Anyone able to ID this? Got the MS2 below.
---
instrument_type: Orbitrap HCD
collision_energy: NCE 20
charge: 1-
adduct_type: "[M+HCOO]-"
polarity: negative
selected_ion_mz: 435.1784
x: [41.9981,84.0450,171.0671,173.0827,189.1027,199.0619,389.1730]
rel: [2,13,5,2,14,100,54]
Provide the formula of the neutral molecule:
C21H22N6O2
Connectivity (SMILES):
O=C(NCc1ccc(-n2ccnc2)nc1)Nc1ccc(CN2CCCC2=O)cc1
